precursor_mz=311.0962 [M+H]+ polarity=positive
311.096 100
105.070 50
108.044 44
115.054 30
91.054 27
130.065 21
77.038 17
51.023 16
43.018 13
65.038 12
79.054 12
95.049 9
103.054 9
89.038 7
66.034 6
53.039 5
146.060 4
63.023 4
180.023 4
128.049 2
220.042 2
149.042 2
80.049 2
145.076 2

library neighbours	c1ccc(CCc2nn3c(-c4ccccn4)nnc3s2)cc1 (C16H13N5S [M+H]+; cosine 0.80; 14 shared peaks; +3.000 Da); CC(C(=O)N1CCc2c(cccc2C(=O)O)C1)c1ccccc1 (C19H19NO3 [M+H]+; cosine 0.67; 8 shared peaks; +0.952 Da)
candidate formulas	C10H13F3N4O4 (+0.1 ppm), C16H14N4OS (+0.3 ppm), C12H19FO6S (+0.9 ppm); 28 CHNOPSFCl formulas within 5 ppm
formula	C16H14N4OS
precursor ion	C16H15N4OS+
fragments	105.070 C8H9+, 103.054 C8H7+, 91.054 C7H7+, 89.038 C7H5+, 79.054 C6H7+, 77.038 C6H5+, 65.038 C5H5+, 51.023 C4H3+
diagnostic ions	91.054 = benzyl/tropylium; 77.038 = phenyl
smiles	Cc1occc1-c1nnc2sc(CCc3ccccc3)nn12
name	3-(2-methyl-3-furyl)-6-(2-phenylethyl)[1,2,4]triazolo[3,4-b][1,3,4]thiadiazole
instrument	Orbitrap ID-X, MSn scans merged into one pseudo-MS2
collision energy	NCE 20/40/45/60 merged
